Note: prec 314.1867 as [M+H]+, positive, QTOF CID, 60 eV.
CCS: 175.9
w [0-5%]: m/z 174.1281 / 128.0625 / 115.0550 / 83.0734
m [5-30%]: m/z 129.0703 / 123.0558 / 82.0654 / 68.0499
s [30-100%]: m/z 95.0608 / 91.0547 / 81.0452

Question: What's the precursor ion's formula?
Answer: C18H24N3O2+
Question: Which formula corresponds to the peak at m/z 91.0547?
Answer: C7H7+
Question: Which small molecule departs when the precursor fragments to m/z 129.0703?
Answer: C8H15N3O2
Question: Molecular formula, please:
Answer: C18H23N3O2
Question: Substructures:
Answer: amide; alcohol; benzene ring; pyrrolidine; imidazole
Question: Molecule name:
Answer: 1-[2-benzyl-2-(hydroxymethyl)pyrrolidin-1-yl]-3-(1H-imidazol-4-yl)propan-1-one
Question: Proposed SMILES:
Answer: O=C(CCc1c[nH]cn1)N1CCCC1(CO)Cc1ccccc1
